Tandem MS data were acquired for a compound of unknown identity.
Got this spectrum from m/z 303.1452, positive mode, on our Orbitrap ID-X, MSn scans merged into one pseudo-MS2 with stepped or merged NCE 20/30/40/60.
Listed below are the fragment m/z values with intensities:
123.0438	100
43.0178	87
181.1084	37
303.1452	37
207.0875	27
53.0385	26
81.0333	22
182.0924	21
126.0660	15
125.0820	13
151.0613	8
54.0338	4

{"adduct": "[M+H]+", "neutral_mass": "302.1379", "precursor_ion": "C15H19N4O3+", "fragments": "81.0333 C5H5O+; 54.0338 C3H4N+; 53.0385 C4H5+; 43.0178 C2H3O+", "formula": "C15H18N4O3", "rdbe": "9", "groups": "amide; lactam; furan; pyrazole", "smiles": "Cc1cc(C(=O)Nc2nn(C)c3c2CC(C)C(=O)N3)c(C)o1"}
